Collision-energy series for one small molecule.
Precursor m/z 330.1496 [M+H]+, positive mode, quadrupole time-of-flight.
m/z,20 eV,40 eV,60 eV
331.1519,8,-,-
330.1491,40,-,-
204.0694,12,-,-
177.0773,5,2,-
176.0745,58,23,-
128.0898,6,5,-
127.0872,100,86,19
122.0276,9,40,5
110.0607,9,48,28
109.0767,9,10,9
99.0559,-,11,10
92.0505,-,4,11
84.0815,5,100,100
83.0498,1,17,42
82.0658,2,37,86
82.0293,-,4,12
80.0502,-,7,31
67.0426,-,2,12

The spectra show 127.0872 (C6H11N2O+) as the strongest signal at low energy, with 84.0815 (C5H10N+) taking its place at high energy.
- Suggest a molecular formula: C14H23N3O4S
- Deduced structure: CCS(=O)(=O)N1CCC(c2nc(C3CCOCC3)no2)CC1
